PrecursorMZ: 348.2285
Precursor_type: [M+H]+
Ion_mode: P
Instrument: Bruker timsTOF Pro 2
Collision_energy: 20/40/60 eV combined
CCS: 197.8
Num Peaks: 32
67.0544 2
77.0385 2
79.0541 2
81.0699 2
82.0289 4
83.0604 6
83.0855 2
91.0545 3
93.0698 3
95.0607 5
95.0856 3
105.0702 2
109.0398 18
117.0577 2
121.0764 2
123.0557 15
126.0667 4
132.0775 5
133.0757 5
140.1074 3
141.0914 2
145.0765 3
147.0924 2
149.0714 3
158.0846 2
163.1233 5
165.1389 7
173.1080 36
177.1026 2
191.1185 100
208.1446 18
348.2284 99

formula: C19H29N3O3
smiles: Cn1cc(C(=O)NC2CCOC3(CCOC3)C2)c(C2CCCCC2)n1
